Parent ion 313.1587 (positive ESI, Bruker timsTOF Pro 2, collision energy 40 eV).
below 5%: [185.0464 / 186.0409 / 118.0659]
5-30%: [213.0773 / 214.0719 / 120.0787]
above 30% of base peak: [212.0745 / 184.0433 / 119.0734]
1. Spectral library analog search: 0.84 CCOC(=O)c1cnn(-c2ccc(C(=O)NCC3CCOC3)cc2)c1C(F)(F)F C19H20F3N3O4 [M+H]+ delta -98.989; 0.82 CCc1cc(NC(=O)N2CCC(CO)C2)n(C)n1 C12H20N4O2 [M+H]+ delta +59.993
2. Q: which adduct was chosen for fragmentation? [M+H]+
3. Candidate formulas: C15H21F5O (+0.5 ppm), C15H24N2O3S (+2.1 ppm), C20H21FO2 (-3.6 ppm), C13H23F3N2OS (+9.9 ppm); 35 CHNOPSFCl formulas within 10 ppm
4. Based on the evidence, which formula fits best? C15H24N2O3S
5. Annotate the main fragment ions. 212.0745 C10H14NO2S+; 184.0433 C8H10NO2S+; 119.0734 C8H9N+
6. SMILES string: CCS(=O)(=O)c1ccc(N(C)CC(=O)NC(C)(C)C)cc1
7. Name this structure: N-tert-butyl-2-{[4-(ethanesulfonyl)phenyl](methyl)amino}acetamide
